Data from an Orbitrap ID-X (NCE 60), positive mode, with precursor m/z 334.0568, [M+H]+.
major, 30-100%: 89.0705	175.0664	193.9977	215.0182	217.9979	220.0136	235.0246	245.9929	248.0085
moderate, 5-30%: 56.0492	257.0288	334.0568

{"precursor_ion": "C13H12ClF3N3O2+", "fragments": "193.9977 C7H4ClF3N+", "formula": "C13H11ClF3N3O2", "groups": "aniline nitrogen; benzene ring; pyrimidine; trifluoromethyl; aryl chloride", "smiles": "Cn1c(Nc2ccc(Cl)c(C(F)(F)F)c2)cc(=O)n(C)c1=O"}
